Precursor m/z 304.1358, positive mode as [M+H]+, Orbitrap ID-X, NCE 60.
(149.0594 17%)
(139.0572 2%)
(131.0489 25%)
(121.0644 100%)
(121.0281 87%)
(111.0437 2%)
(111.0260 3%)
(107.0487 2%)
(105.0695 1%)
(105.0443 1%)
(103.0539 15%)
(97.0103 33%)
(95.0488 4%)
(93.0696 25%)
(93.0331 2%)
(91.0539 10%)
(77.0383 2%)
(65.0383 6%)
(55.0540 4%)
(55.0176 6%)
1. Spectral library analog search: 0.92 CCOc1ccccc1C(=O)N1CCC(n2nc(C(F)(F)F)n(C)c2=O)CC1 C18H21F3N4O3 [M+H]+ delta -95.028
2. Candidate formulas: C12H22ClN5S (+0.3 ppm), C10H24ClFN3O2P (+2.2 ppm), C10H18FN7OS (+2.5 ppm), C17H21NO2S (-2.6 ppm), C9H20ClF2N5O2 (+3.8 ppm); 17 CHNOPSFCl formulas within 5 ppm
3. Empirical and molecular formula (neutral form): C17H21NO2S
4. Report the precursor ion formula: C17H22NO2S+
5. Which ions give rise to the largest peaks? 131.0489 C9H7O+, 121.0644 C8H9O+, 121.0281 C7H5O2+
6. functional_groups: amide, benzene ring, thiophene
7. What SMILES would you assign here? CCOc1ccccc1C(=O)NCC(C)(C)c1ccsc1
